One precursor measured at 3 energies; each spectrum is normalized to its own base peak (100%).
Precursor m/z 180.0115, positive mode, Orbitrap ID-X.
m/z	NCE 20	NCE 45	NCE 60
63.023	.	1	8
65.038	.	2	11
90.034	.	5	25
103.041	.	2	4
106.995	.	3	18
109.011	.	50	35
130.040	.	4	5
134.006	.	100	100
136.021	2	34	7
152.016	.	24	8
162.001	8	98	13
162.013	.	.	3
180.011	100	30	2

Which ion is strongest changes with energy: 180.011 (C8H6NO2S+) at the low end, 134.006 (C7H4NS+) at the high end.
adduct	[M+H]+
fragments	162.001 C8H4NOS+; 152.016 C7H6NOS+; 136.021 C7H6NS+; 134.006 C7H4NS+
formula	C8H5NO2S
smiles	O=C(O)c1cccc2cnsc12
